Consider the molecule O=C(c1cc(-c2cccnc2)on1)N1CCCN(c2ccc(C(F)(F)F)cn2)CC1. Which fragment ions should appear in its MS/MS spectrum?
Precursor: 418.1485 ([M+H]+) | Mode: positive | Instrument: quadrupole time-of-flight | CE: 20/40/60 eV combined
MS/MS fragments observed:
intermediate: 173.0351 [C9H5N2O2+]	398.1424 [C20H18F2N5O2+]	175.0485 [C7H6F3N2+]	203.0790 [C9H10F3N2+]	106.0290 [C6H4NO+]	272.1010 [C12H13F3N3O+]	189.0639 [C8H8F3N2+]	230.0929 [C12H12N3O2+]	201.0638 [C9H8F3N2+]	202.0630 [C10H8N3O2+]	131.0608 [C8H7N2+]	159.0561	172.0505 [C9H6N3O+]	244.0695 [C10H9F3N3O+]	216.0774 [C11H10N3O2+] | dominant: 418.1490 [C20H19F3N5O2+]
